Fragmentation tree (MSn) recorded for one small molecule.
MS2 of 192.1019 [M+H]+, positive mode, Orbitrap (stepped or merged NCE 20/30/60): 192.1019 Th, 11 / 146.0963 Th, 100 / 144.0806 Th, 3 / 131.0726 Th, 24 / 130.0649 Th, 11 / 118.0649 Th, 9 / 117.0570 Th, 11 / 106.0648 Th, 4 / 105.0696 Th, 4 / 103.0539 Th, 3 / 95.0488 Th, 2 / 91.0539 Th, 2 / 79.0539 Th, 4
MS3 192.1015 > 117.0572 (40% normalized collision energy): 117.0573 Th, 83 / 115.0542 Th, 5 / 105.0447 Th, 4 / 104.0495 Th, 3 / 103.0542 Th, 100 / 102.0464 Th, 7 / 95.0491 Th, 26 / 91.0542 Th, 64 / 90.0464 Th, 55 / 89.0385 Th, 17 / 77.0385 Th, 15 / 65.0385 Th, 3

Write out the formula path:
C11H14NO2+ -(C3H7O2)-> C8H7N+
formula: C11H13NO2
name: 2-methyl-1,2,3,4-tetrahydroquinoline-4-carboxylic acid
smiles: CC1CC(C(=O)O)c2ccccc2N1
